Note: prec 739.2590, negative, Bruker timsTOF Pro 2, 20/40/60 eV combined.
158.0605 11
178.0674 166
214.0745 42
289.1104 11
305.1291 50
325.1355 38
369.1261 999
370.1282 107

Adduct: [2M-H]-
Neutral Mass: 370.1329
Formula: C20H19FN2O4
Groups: carboxylic acid, amide, lactam, benzene ring, aryl fluoride
Smiles: N(C(=O)c1cc(N2CCCC2=O)ccc1F)C(Cc1ccccc1)C(=O)O
